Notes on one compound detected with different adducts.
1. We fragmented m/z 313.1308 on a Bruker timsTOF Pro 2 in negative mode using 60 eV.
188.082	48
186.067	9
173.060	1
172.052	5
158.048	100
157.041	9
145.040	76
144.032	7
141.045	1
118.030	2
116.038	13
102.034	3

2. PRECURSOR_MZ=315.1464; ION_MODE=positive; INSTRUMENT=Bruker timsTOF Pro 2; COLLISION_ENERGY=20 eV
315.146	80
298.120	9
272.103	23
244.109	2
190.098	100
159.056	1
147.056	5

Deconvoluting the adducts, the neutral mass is 314.1381 from 313.1308 as [M-H]-; 314.1391 from 315.1464 as [M+H]+.
Formula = C16H18N4O3
Fragments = from the [M-H]- precursor, 188.082 C10H10N3O-, 158.048 C9H6N2O-, 157.041 C9H5N2O-, 145.040 C8H5N2O-, 116.038 C7H4N2-
Smiles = C1(=O)CC(C(=O)N(C)Cc2nc3ccccc3c(=O)[nH]2)CN1C
